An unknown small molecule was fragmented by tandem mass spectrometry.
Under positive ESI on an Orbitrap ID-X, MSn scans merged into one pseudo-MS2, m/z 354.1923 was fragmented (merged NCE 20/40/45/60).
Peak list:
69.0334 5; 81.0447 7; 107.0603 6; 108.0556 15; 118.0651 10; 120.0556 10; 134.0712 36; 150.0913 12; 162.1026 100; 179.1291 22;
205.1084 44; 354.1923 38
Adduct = [M+H]+
Neutral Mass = 353.1852
Formula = C19H23N5O2
Groups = amide; pyridine; piperidine
Smiles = O=C(NC1CCCN(c2cccnn2)C1)C1CCOC1c1cccnc1
